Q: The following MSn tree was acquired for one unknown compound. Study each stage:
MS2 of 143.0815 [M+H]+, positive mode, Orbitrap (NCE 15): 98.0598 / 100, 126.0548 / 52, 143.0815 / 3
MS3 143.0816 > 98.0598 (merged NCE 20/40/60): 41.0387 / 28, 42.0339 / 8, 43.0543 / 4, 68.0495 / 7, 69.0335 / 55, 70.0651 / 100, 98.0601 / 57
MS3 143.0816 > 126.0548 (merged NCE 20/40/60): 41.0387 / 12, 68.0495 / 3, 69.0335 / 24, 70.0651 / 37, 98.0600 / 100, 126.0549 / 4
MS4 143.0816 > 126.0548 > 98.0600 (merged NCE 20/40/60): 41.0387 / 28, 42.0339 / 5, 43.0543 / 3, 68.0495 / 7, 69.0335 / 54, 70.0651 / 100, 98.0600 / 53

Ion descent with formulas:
C6H11N2O2+ -(CH3NO)-> C5H8NO+
C6H11N2O2+ -(H3N)-> C6H8NO2+ -(CO)-> C5H8NO+
{"formula": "C6H10N2O2", "smiles": "C1(=O)CCCN1CC(N)=O", "name": "piracetam"}
